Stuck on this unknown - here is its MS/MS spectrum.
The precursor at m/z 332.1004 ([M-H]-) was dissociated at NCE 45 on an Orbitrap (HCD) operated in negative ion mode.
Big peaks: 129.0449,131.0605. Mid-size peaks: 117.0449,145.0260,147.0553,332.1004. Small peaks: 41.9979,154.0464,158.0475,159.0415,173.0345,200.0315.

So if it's [M-H]-, the molecule itself is 332.1004 + 1.0073 = 333.1077 Da.
Mass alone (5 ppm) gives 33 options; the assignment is C17H14F3N3O, error -3.7 ppm, RDBE 11.
Assign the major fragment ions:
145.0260 C7H4F3-, loss of C10H9N3O
131.0605 C8H7N2-, loss of C9H6F3NO
129.0449 C8H5N2-, loss of C9H8F3NO
117.0449 C7H5N2-, loss of C10H8F3NO
Explained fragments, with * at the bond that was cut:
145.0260 *c1ccc(C(F)(F)F)cc1
131.0605 *Cc1c[nH]c2ncccc12
129.0449 *Cc1c[nH]c2ncccc12
117.0449 *c1c[nH]c2ncccc12
Output: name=2-{1H-PYRROLO[2,3-B]PYRIDIN-3-YL}-N-{[4-(TRIFLUOROMETHYL)PHENYL]METHYL}ACETAMIDE; formula=C17H14F3N3O; smiles=O=C(Cc1c[nH]c2ncccc12)NCc1ccc(C(F)(F)F)cc1
